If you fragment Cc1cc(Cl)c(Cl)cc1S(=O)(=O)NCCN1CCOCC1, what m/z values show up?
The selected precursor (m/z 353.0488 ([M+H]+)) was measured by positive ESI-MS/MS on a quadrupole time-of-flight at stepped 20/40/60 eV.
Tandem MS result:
| ProductMz | Relative intensity | Annotation |
| :-: | :-: | :-: |
| 70.0651 | 11 | C4H8N+ |
| 84.0806 | 6 | C5H10N+ |
| 88.0756 | 4 | C4H10NO+ |
| 100.0758 | 32 | C5H10NO+ |
| 114.0916 | 51 | C6H12NO+ |
| 123.0001 | 8 | C7H4Cl+ |
| 158.9768 | 34 | C7H5Cl2+ |
| 222.9386 | 6 | C7H5Cl2O2S+ |
| 265.9806 | 6 | C9H10Cl2NO2S+ |
| 353.0492 | 100 | C13H19Cl2N2O3S+ |
CCS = 176.1
